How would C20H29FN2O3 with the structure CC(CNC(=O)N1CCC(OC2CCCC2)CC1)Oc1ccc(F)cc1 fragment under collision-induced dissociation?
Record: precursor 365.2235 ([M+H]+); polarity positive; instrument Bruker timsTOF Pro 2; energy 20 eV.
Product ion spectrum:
intense [> 30 %]:
365.2243	128.0712	84.0816	279.1512
moderate [5–30 %]:
253.1920	170.1544	297.1618	167.1185
faint [≤ 5 %]:
110.0605	196.1341
